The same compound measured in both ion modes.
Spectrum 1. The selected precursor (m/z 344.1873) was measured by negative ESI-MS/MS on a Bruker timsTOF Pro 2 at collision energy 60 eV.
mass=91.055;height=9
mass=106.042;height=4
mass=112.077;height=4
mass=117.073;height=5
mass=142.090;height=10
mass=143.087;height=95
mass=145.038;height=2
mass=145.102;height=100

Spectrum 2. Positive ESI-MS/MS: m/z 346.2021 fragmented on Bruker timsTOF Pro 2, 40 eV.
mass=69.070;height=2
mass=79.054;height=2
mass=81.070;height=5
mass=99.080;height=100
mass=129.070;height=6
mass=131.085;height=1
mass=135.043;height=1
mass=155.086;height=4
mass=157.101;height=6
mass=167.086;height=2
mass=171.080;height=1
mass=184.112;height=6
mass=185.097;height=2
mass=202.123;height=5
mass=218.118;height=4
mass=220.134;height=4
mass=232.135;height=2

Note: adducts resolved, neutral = 345.1946 from 344.1873 as [M-H]-, 345.1948 from 346.2021 as [M+H]+.
State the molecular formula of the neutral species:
C20H27NO4
Main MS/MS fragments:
from the [M+H]+ precursor, 184.112 C13H14N+; 157.101 C12H13+; 129.070 C10H9+; 99.080 C6H11O+; 81.070 C6H9+
Structure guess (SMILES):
c1(C(=O)O)ccccc1CC1CCN(C(=O)C2(C)CCCOC2)CC1
